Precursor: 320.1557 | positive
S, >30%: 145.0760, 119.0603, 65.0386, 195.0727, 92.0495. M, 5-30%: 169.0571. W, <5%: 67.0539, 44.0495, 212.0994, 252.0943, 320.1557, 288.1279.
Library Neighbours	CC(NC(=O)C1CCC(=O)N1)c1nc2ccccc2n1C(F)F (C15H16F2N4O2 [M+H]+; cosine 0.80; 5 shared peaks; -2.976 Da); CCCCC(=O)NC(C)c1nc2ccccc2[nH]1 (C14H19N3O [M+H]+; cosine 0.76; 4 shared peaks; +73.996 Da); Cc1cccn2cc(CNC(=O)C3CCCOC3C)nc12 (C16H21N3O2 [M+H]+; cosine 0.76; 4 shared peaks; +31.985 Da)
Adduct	[M+H]+
Candidate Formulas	C14H26ClN3OS (-0.3 ppm), C12H19F6N3 (+0.3 ppm), C7H17F4N9O (-2.5 ppm), C17H19F2N3O (-3.7 ppm), C16H27Cl2NO (+4.6 ppm); 15 CHNOPSFCl formulas within 5 ppm
Formula	C17H19F2N3O
Fragments	195.0727 C10H9F2N2+; 169.0571 C8H7F2N2+; 145.0760 C9H9N2+; 119.0603 C7H7N2+; 92.0495 C6H6N+; 67.0539 C5H7+; 65.0386 C5H5+
Smiles	CC(NC(=O)CC1C=CCC1)c1nc2ccccc2n1C(F)F
Instrument	Orbitrap ID-X, MSn scans merged into one pseudo-MS2
Collision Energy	NCE 20/30/40/60 merged
